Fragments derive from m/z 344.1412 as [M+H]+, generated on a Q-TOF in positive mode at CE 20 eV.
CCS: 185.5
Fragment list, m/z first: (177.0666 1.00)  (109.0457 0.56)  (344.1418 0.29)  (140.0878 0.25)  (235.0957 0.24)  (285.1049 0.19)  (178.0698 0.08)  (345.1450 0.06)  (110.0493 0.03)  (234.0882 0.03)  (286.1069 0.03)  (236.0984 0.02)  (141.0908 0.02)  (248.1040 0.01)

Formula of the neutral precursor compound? C18H18FN3O3. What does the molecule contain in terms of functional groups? amide; aniline nitrogen; benzene ring; aryl fluoride. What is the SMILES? CN(Cc1ccc(F)cc1)C(=O)CNc1ccc2oc(=O)n(C)c2c1.
